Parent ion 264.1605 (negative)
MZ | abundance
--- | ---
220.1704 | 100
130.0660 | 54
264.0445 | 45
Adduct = [M-H]-
Neutral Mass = 265.1678
Candidate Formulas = C15H23NO3 (-0.1 ppm), C13H25F2NS (+0.8 ppm), C8H23N7OS (-2.7 ppm), C12H24FNO4 (-4.4 ppm); 6 CHNOPSFCl formulas within 5 ppm
Formula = C15H23NO3
Fragments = 220.1704 C14H22NO-; 130.0660 C9H8N-
Neutral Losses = CO2 (carbon dioxide) to 220.1704
Smiles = CC(C)(C)CC1CCCN1Cc1ccoc1C(=O)O
Instrument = Orbitrap ID-X
Collision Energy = NCE 30
